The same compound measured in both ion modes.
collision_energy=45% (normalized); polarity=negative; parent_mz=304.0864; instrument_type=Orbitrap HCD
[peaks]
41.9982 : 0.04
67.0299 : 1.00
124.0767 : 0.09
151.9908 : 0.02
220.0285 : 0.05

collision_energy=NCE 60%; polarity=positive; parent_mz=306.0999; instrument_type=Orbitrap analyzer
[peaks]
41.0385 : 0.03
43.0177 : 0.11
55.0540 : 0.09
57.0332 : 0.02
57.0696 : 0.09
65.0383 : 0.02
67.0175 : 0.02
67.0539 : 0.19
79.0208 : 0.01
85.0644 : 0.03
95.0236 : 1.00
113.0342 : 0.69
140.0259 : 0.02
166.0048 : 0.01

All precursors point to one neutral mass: 305.0937 from 304.0864 as [M-H]-, 305.0926 from 306.0999 as [M+H]+.
1. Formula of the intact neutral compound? C15H16ClN3O2
2. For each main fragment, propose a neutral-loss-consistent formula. from the [M-H]- precursor, 220.0285 C10H7ClN3O-, 67.0299 C3H3N2-, 41.9982 CNO-
3. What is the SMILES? O=C(Nc1cccc(Cl)c1)c1ccnn1C1CCOCC1
